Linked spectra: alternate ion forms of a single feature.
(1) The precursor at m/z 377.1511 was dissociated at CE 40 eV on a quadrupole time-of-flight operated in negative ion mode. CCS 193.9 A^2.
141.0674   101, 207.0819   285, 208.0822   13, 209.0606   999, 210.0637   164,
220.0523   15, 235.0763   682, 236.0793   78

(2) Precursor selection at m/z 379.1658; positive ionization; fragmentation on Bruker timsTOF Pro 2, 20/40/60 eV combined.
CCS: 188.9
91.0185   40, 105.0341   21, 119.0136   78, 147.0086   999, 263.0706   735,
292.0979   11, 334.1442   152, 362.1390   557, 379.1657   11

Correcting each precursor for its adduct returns 378.1584 from 377.1511 as [M-H]-; 378.1585 from 379.1658 as [M+H]+.
1. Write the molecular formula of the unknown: C22H22N2O4
2. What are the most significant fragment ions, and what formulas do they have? from the [M+H]+ precursor, 362.1390 C22H20NO4+, 334.1442 C21H20NO3+, 263.0706 C17H11O3+
3. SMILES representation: Cc1c(-c2ccccc2)oc2c(C(=O)NCC(C)(C)C(N)=O)cccc2c1=O
